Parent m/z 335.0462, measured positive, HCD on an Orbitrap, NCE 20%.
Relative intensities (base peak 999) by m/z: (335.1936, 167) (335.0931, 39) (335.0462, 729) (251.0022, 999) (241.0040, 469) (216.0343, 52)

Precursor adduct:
[M+H]+
Neutral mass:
334.0388
Formula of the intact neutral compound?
C15H12Cl2N4O
Write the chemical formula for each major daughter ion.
251.0022 C13H9Cl2O+; 241.0040 C9H7Cl2N4+
Assigned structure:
N1c2ncnn2C(c2ccco2)CC1c1ccc(Cl)c(Cl)c1
